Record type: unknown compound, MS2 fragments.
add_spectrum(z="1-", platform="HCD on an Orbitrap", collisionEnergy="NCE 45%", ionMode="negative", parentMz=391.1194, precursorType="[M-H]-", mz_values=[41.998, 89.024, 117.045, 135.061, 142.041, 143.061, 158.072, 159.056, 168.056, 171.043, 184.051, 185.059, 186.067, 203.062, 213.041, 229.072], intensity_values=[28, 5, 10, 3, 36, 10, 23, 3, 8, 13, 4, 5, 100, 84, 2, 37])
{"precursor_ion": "C21H16FN4O3-", "diagnostic_ions": "41.998 = cyanate", "formula": "C21H17FN4O3", "rdbe": "15", "name": "5-(3-{5-[2-(4-fluorophenyl)cyclopropyl]-1,2,4-oxadiazol-3-yl}phenyl)-5-methylimidazolidine-2,4-dione", "smiles": "CC1(c2cccc(-c3noc(C4CC4c4ccc(F)cc4)n3)c2)NC(=O)NC1=O"}
